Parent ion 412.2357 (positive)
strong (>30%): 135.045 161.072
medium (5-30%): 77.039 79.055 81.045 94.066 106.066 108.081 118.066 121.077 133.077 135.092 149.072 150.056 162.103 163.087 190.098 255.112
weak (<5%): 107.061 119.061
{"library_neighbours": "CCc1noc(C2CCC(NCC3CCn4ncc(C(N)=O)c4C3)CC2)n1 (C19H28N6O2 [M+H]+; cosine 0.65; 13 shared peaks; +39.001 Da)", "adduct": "[M+H]+", "formula": "C22H29N5O3", "smiles": "CN1CCN(C(=O)c2cnn3c2CC(CNCc2cccc4c2OCO4)CC3)CC1", "instrument": "Bruker timsTOF Pro 2", "collision_energy": "60 eV", "ccs": "196.6"}
